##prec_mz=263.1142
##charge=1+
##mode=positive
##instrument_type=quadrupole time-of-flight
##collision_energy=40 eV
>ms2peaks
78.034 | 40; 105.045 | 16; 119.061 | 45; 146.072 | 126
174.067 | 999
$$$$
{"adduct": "[M+H]+", "formula": "C12H14N4O3", "smiles": "COC(=O)CNC(=O)c1cnn2c(C)cc(C)nc12"}
